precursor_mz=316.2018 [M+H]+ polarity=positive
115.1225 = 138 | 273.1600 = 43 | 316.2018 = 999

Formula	C18H25N3O2
Fragments	273.1600 C16H21N2O2+; 115.1225 C6H15N2+
Smiles	O=C1CCCN1c1cccc(CC(=O)N2CCN(CC)CC2)c1
Instrument	Orbitrap ID-X
Collision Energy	NCE 20%
